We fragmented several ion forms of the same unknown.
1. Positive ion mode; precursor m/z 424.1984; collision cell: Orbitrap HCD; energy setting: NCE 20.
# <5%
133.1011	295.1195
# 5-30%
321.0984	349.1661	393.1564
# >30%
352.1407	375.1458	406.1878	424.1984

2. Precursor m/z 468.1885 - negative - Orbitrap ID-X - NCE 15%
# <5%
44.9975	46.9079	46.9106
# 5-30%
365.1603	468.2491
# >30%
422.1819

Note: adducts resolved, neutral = 423.1911 from 424.1984 as [M+H]+; 423.1903 from 468.1885 as [M+HCOO]-.
Q: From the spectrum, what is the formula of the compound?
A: C22H25N5O4
Q: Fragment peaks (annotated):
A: from the [M+H]+ precursor, 406.1878 C22H24N5O3+, 375.1458 C21H19N4O3+, 352.1407 C18H18N5O3+, 349.1661 C20H21N4O2+, 321.0984 C17H13N4O3+
Q: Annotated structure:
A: CNC(=O)Nc1cc(Oc2cncc(C)c2)c(-c2ccc(OCC(C)(C)O)nc2)cn1
